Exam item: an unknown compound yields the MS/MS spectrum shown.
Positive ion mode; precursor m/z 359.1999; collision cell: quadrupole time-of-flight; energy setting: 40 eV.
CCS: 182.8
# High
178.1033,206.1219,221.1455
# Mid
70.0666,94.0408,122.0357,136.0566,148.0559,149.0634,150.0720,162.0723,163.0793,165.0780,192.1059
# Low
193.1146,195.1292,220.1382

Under [M+H]+, neutral M equals 359.1999 - 1.0073 = 358.1926 Da.
50 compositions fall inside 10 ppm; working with C18H23FN6O (+2.5 ppm; RDBE 10).
Given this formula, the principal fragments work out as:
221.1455 C13H18FN2+, loss of C5H6N4O
206.1219 C12H15FN2+, loss of C6H9N4O
178.1033 C11H13FN+, loss of C7H11N5O
163.0793 C10H10FN+, loss of C8H14N5O
162.0723 C10H9FN+, loss of C8H15N5O
150.0720 C9H9FN+, loss of C9H15N5O
136.0566 C8H7FN+, loss of C10H17N5O
Likely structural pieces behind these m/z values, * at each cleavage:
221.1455 *C(C)c1cc(F)ccc1N1CCN(C)CC1
136.0566 *NC(C)c1cc(F)ccc1*
This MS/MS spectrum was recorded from CC(NC(=O)c1nccnc1N)c1cc(F)ccc1N1CCN(C)CC1, which has the formula C18H23FN6O.
Stereochemistry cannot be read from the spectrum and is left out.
